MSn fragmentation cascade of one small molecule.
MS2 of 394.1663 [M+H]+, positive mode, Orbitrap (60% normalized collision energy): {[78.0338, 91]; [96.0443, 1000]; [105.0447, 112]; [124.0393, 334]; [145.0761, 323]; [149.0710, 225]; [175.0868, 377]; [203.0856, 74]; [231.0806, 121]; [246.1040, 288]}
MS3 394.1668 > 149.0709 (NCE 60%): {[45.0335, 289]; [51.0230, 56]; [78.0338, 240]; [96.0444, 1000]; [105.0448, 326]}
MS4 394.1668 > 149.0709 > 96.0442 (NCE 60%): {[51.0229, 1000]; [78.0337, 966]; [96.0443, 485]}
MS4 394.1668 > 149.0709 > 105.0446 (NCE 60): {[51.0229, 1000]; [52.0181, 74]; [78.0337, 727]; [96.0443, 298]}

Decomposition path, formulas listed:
C21H21FN5O2+ -(C13H12FN3O)-> C8H9N2O+ -(C3H3N)-> C5H6NO+
C21H21FN5O2+ -(C13H12FN3O)-> C8H9N2O+ -(C2H4O)-> C6H5N2+
formula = C21H20FN5O2
smiles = n1cnc(N2CCN(C(=O)c3ccccn3)CC2)c(F)c1-c1ccc(OC)cc1
